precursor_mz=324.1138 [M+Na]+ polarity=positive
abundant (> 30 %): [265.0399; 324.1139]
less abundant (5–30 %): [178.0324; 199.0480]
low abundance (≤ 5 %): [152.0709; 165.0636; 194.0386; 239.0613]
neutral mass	301.1238
formula	C13H17F2N3O3
precursor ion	C13H17F2N3NaO3+
smiles	CCCNC(=O)NC(=O)CNc1ccccc1OC(F)F
name	1-(2-{[2-(difluoromethoxy)phenyl]amino}acetyl)-3-propylurea
instrument	Bruker timsTOF Pro 2
collision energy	20 eV
ccs	176.2
